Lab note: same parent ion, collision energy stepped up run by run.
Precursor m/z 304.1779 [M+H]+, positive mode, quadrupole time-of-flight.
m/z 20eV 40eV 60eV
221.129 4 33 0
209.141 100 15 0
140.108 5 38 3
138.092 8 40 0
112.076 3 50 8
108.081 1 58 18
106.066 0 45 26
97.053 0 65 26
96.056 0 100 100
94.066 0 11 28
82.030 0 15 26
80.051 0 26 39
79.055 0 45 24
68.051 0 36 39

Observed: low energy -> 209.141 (C10H17N4O+) base peak; high energy -> 96.056 (C4H6N3+) base peak.
Formula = C15H21N5O2
Name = 3-{[(2S,4R)-4-methoxy-1-[(1-methyl-1H-1,2,3-triazol-5-yl)methyl]pyrrolidin-2-yl]methoxy}pyridine
Smiles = COC1CC(COc2cccnc2)N(Cc2cnnn2C)C1
